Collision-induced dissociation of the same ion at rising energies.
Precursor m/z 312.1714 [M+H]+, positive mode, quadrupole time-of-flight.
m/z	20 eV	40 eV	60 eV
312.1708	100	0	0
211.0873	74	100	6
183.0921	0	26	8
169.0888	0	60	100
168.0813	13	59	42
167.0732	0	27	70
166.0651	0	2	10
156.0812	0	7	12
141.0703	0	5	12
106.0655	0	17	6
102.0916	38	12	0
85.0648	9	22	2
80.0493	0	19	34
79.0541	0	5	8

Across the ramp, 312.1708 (C18H22N3O2+) is the base peak at the low end and 169.0888 (C12H11N+) at the high end.
{"formula": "C18H21N3O2", "smiles": "c1cc(C(NC(=O)NCC2CCCO2)c2ccccc2)ccn1"}
